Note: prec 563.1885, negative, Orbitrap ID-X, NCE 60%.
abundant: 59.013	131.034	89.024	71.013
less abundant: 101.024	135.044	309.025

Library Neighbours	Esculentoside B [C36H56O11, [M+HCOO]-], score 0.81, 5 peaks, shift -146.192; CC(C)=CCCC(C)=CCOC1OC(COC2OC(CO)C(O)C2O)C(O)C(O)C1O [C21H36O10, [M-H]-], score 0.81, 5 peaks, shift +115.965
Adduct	[M+Cl]-
Formula	C25H36O12
Diagnostic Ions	59.013 = acetate or sugar cross-ring ion
Groups	alcohol; glycoside; alkyne
Smiles	OCC=CC#CC#CC=CCCC(CCO)OC1OC(CO)C(O)C(O)C1OC1OCC(O)C(O)C1O
Name	Coreoside b
